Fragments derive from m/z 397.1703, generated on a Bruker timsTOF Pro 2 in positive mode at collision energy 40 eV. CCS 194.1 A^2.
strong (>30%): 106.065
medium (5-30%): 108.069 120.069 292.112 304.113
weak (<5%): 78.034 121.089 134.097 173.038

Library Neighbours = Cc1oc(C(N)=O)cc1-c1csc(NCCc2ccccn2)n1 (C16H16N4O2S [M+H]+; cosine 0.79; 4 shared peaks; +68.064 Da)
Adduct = [M+H]+
Formula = C21H24N4O2S
Precursor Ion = C21H25N4O2S+
Smiles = CCN(c1ccccc1)S(=O)(=O)c1ccc(N(C)CCc2ccccn2)nc1
